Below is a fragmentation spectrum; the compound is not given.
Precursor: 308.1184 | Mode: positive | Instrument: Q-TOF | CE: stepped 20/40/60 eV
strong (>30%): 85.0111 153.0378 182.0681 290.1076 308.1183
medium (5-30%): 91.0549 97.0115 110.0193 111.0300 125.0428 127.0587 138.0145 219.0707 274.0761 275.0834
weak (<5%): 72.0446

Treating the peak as [M+H]+ leaves a neutral of 308.1184 - 1.0073 = 307.1111 Da.
For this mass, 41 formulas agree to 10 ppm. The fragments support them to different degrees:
C10H18FN5O3S -1.0 ppm, 98%
C13H17N5O2S +2.7 ppm, 100%
C12H21NO6S +7.1 ppm, 100%
Fragment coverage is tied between C13H17N5O2S and C12H21NO6S; the assignment is C13H17N5O2S (+2.7 ppm, RDBE 8).
Annotated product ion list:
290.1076 C13H16N5OS+, loss of water (H2O)
182.0681 C6H8N5O2+, loss of C7H10S
153.0378 C8H9OS+, loss of C5H9N5O
127.0587 C7H11S+, loss of C6H7N5O2
125.0428 C7H9S+, loss of C6H9N5O2
110.0193 C6H6S+, loss of C7H12N5O2
85.0111 C4H5S+, loss of C9H13N5O2
Everything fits N-{1-[(methylcarbamoyl)methyl]-1H-1,2,4-triazol-3-yl}-5-(propan-2-yl)thiophene-2-carboxamide, C13H17N5O2S, SMILES CNC(=O)Cn1cnc(NC(=O)c2ccc(C(C)C)s2)n1.
